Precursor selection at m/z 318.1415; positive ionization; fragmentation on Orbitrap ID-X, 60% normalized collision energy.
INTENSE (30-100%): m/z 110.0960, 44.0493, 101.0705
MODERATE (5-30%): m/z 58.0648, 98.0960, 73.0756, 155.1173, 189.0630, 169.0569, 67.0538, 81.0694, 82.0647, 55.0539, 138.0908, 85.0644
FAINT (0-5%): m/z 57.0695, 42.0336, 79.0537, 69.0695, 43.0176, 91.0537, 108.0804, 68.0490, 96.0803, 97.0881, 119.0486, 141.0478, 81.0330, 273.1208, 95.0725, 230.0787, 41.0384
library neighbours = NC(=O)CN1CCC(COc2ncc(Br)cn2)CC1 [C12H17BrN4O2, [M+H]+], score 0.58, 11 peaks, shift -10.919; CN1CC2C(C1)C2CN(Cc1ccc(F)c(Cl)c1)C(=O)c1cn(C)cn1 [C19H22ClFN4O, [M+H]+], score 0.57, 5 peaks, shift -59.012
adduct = [M+H]+
neutral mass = 317.1351
candidate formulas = C19H21ClFN (-1.4 ppm), C14H18F3N3O2 (-2.8 ppm), C10H24ClN3O6 (-3.6 ppm), C16H22ClF2NO (-5.0 ppm); 21 CHNOPSFCl formulas within 5 ppm
formula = C14H18F3N3O2
fragments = 189.0630 C8H8F3N2+, 155.1173 C8H15N2O+, 110.0960 C7H12N+, 101.0705 C4H9N2O+, 98.0960 C6H12N+, 73.0756 C3H9N2+, 58.0648 C3H8N+, 44.0493 C2H6N+
groups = amide, tertiary amine, pyridine, piperidine, trifluoromethyl
smiles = NC(=O)CN1CCCC(COc2ncccc2C(F)(F)F)C1
